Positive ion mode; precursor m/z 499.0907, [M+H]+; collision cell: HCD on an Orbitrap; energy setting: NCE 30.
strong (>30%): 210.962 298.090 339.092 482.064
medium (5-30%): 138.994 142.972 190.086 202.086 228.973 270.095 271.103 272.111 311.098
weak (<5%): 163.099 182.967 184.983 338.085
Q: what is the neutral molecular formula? C25H23ClN2O3S2. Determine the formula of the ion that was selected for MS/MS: C25H24ClN2O3S2+. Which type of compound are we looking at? Organoheterocyclic compounds > Oxazinanes > Morpholines. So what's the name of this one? GNE-140. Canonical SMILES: O=C1NC(c2ccc(N3CCOCC3)cc2)(c2ccsc2)CC(O)=C1Sc1ccccc1Cl.
